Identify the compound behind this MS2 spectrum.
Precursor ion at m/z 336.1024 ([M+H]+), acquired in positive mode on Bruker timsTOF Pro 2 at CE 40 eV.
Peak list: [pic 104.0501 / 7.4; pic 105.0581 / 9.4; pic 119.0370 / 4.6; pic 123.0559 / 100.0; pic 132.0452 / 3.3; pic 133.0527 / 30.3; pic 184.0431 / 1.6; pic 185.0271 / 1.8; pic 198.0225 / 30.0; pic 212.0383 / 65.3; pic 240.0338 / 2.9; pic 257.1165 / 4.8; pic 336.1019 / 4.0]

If [M+H]+ is correct, the neutral compound is 336.1024 - 1.0073 = 335.0951 Da.
Formula: C15H17N3O4S, +3.4 ppm, RDBE 9 (one of 79 candidates at 10 ppm).
Identify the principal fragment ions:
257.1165 C14H15N3O2+, loss of CH3O2S
212.0383 C9H10NO3S+, loss of C6H8N2O
198.0225 C8H8NO3S+, loss of C7H10N2O
133.0527 C8H7NO+, loss of C7H11N2O3S
132.0452 C8H6NO+, loss of C7H12N2O3S
123.0559 C6H7N2O+, loss of C9H11NO3S
105.0581 C7H7N+, loss of C8H11N2O4S
104.0501 C7H6N+, loss of C8H12N2O4S
Identified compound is 4-(1,3-dimethyl-1H-pyrazole-5-carbonyl)-6-methanesulfonyl-3,4-dihydro-2H-1,4-benzoxazine; C15H17N3O4S; Cc1cc(C(=O)N2CCOc3ccc(S(C)(=O)=O)cc32)n(C)n1
Similar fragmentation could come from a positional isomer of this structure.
